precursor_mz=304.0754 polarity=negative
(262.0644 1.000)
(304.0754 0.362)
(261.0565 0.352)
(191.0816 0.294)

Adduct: [M-H]-
Formula: C14H15N3O3S
Smiles: O=C(CSc1ccc(-c2ccco2)nn1)N1CCOCC1
Instrument: Orbitrap ID-X
Collision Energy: NCE 30%
